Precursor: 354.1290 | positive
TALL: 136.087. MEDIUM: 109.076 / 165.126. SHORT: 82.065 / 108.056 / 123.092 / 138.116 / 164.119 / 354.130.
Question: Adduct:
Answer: [M+H]+
Question: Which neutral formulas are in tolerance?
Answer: C16H20FN3O3S (+2.2 ppm), C13H25Cl2N5S (+2.7 ppm), C17H13F2N7 (+4.7 ppm), C13H24NO8P (-6.3 ppm); 83 CHNOPSFCl formulas within 10 ppm
Question: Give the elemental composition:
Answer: C16H20FN3O3S
Question: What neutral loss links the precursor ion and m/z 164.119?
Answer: C7H7FO3S
Question: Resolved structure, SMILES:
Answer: CCN(CC)c1ccc(NS(=O)(=O)c2ccc(OC)cc2F)cn1
Question: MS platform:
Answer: Bruker timsTOF Pro 2
Question: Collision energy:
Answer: 40 eV
Question: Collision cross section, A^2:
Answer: 184.4
